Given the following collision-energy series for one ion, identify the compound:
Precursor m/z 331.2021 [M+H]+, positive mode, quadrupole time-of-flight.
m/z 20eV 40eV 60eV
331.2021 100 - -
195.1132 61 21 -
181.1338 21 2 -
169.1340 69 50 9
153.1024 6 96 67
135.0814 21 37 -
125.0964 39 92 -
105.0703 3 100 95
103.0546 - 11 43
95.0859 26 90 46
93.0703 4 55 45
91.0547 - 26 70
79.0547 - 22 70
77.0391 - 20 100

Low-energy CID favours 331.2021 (C19H27N2O3+), whereas high-energy CID favours 77.0391 (C6H5+).
{"fragments": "195.1132 C10H15N2O2+, 181.1338 C10H17N2O+, 169.1340 C9H17N2O+, 153.1024 C8H13N2O+, 135.0814 C9H11O+, 125.0964 C8H13O+, 105.0703 C8H9+, 103.0546 C8H7+", "formula": "C19H26N2O3", "smiles": "COCC1(c2noc(COc3cc(C)cc(C)c3)n2)CCCCC1"}
